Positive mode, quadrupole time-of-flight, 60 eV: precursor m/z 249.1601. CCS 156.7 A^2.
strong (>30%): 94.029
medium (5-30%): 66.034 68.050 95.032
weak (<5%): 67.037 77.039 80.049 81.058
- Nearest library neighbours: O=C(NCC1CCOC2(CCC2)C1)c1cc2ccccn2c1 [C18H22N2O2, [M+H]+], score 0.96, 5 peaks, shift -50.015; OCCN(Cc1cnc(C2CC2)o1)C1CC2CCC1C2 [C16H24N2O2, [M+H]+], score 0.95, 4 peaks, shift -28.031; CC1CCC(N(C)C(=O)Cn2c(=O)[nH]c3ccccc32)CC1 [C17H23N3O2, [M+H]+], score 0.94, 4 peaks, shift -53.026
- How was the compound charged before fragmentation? [M+H-H2O]+
- Neutral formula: C14H22N2O3
- Which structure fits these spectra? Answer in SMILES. CC(C)n1cccc1C(=O)NCC1(O)CCOCC1
